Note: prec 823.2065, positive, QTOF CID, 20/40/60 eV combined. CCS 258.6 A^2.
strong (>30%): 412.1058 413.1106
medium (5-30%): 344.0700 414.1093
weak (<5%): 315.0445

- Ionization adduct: [2M+H]+
- Exact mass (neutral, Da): 411.1001
- Write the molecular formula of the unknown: C19H17N5O4S
- Total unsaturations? 14
- Connectivity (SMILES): O=c1[nH]c(=O)c2cc(S(=O)(=O)NCc3cccc(Cn4ccnc4)c3)ccc2[nH]1
